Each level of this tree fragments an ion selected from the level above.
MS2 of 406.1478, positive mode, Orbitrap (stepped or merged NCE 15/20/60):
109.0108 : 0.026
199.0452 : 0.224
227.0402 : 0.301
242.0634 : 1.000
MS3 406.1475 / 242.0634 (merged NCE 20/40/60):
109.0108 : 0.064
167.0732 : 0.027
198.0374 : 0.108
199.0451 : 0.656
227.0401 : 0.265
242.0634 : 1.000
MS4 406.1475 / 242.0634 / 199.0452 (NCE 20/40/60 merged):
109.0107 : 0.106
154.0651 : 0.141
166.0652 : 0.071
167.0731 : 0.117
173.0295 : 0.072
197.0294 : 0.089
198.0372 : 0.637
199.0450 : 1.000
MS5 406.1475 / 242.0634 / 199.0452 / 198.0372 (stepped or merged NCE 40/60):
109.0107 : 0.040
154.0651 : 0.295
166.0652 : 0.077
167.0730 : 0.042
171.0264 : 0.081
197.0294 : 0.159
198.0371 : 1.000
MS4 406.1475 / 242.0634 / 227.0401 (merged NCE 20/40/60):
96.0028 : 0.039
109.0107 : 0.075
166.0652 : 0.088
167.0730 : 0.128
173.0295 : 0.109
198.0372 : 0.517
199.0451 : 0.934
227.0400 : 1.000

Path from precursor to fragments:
C24H24NO3S+, minus C10H12O2 gives C14H12NOS+, minus C2H3O gives C12H9NS+, minus H gives C12H8NS+
C24H24NO3S+, minus C10H12O2 gives C14H12NOS+, minus CH3 gives C13H9NOS+
1. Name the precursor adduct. [M+H-H2O]+
2. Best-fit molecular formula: C24H25NO4S
3. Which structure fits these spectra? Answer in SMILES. COc1ccc(C(=O)CC(Sc2ccccc2N)c2ccc(OC)c(OC)c2)cc1
